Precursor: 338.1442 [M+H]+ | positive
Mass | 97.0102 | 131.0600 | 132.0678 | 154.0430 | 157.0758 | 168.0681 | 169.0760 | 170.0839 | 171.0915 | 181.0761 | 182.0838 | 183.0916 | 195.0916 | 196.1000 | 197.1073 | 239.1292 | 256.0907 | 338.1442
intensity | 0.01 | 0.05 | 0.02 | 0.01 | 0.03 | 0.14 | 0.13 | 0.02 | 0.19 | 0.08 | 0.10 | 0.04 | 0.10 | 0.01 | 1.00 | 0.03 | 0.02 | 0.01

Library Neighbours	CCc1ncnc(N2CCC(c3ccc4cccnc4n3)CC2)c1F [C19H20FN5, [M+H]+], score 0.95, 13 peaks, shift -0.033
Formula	C18H19N5S
Smiles	c1cnc2nc(C3CCN(c4nnc(C5CC5)s4)CC3)ccc2c1
Instrument	Orbitrap ID-X
Collision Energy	NCE 60%
